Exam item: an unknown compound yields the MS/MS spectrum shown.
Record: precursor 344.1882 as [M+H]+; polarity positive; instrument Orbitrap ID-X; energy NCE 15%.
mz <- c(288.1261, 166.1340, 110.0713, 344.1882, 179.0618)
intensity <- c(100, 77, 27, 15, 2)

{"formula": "C18H22FN5O", "smiles": "Cc1cc(-c2noc(C(C)Nc3cnn(C(C)(C)C)c3)n2)ccc1F"}
